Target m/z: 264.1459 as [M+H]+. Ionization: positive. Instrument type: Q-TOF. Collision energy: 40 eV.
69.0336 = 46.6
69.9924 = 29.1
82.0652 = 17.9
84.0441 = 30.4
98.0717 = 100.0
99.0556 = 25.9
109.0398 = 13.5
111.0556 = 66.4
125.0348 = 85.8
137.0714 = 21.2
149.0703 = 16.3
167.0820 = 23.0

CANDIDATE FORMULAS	C12H17N5O2 (+1.5 ppm), C12H25NOS2 (+3.3 ppm), C10H22N3O3P (-4.8 ppm), C11H22ClN3O2 (-5.4 ppm), C11H21NO6 (+6.6 ppm); 8 CHNOPSFCl formulas within 10 ppm
FORMULA	C12H17N5O2
FRAGMENTS	125.0348 C5H5N2O2+, 111.0556 C5H7N2O+, 98.0717 C4H8N3+
GROUPS	amide
SMILES	Cc1nc(C)n(CC(C)C(=O)Nc2cc(C)on2)n1
NAME	3-(3,5-dimethyl-1H-1,2,4-triazol-1-yl)-2-methyl-N-(5-methyl-1,2-oxazol-3-yl)propanamide
